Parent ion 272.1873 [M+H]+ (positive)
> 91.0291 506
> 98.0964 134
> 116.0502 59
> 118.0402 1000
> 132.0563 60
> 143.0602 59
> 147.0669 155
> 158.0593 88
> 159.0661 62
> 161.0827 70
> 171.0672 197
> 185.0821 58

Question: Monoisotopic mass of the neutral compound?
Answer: 271.1797
Question: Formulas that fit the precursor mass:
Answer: C15H21N5 (+1.2 ppm), C14H26ClN3 (-5.5 ppm), C14H25NO4 (+6.1 ppm); 5 CHNOPSFCl formulas within 10 ppm
Question: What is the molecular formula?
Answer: C15H21N5
Question: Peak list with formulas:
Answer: 171.0672 C9H7N4+, 118.0402 C6H4N3+, 91.0291 C5H3N2+
Question: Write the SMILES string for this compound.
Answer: N#Cc1ccc(N2CCC(N3CCCCC3)C2)nc1N
Question: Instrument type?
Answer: Bruker timsTOF Pro 2
Question: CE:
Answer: 60 eV
Question: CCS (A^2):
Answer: 163.4
